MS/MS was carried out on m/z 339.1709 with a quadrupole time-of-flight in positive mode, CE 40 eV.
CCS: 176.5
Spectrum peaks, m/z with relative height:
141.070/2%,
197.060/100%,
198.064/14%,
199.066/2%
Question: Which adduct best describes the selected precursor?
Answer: [M+H]+
Question: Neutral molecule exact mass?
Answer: 338.1630
Question: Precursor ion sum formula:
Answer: C20H23N2O3+
Question: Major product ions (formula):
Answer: 197.060 C13H9O2+
Question: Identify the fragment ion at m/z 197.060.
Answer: C13H9O2+
Question: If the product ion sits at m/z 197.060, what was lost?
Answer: C7H14N2O
Question: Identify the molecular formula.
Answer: C20H22N2O3
Question: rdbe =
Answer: 11
Question: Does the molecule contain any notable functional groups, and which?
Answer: amide, alcohol, tertiary amine, benzene ring, piperazine, pyrrolidine
Question: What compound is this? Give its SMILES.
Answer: O=C(c1ccccc1Oc1ccccc1)N1CCN2CC(O)CC2C1
